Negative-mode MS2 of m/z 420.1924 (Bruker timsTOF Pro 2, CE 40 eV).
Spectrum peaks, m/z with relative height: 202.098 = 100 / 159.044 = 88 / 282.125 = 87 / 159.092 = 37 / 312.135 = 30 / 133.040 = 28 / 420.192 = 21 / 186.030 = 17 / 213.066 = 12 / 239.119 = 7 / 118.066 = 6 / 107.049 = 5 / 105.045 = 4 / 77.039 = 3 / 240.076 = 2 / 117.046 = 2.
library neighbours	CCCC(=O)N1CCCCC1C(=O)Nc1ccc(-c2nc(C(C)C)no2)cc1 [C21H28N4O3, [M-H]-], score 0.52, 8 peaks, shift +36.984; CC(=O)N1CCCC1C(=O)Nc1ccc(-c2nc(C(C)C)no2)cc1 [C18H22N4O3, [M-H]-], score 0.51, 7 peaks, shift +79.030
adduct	[M-H]-
candidate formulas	C19H28ClN7O2 (+0.9 ppm), C24H27N3O4 (-1.1 ppm), C19H35NO5S2 (+9.5 ppm); 109 CHNOPSFCl formulas within 10 ppm
formula	C24H27N3O4
precursor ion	C24H26N3O4-
smiles	CC(C)c1noc(-c2ccc(NC(=O)C3(OCc4ccccc4)CCOCC3)cc2)n1
